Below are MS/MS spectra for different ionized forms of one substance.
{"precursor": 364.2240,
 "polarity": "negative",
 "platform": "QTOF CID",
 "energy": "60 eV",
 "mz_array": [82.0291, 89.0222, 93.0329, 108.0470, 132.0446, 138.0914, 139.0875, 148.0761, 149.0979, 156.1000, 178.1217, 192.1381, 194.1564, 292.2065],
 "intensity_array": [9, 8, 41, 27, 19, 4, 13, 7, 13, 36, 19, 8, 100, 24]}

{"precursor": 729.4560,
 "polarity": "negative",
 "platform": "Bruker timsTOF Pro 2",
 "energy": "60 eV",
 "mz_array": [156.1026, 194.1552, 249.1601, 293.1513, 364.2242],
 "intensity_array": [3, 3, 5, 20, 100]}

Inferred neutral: 365.2313 from 364.2240 as [M-H]-, 365.2316 from 729.4560 as [2M-H]-
FORMULA: C19H31N3O4
FRAGMENTS: from the [2M-H]- precursor, 364.2242 C19H30N3O4-; 293.1513 C15H21N2O4-; 249.1601 C14H21N2O2-; 156.1026 C8H14NO2-
SMILES: O=C(O)CCC1CCCN(C(=O)C2CCCN(C(=O)N3CCCC3)C2)C1
